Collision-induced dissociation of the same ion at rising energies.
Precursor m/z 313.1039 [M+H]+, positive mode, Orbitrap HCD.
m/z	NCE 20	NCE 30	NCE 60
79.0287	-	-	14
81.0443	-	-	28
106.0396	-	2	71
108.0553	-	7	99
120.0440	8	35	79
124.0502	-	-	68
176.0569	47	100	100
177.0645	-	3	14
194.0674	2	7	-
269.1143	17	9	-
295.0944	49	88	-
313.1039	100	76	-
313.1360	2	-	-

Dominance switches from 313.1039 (C14H13N6O3+) to 176.0569 (C7H6N5O+) across the collision energy range.
{"formula": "C14H12N6O3", "smiles": "Nc1nc(=O)c2nc(CNc3ccc(C(=O)O)cc3)cnc2[nH]1"}
